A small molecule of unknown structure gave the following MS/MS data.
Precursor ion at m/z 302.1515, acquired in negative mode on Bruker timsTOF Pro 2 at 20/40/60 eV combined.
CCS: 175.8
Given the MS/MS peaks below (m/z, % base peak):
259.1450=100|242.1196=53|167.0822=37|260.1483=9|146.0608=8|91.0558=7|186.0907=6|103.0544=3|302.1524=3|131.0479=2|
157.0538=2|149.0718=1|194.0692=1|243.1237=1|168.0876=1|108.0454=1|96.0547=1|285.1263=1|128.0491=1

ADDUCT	[M-H]-
FORMULA	C16H21N3O3
NAME	2-(carbamoylamino)-N-{7-oxabicyclo[2.2.1]heptan-2-yl}-3-phenylpropanamide
SMILES	NC(=O)NC(Cc1ccccc1)C(=O)NC1CC2CCC1O2
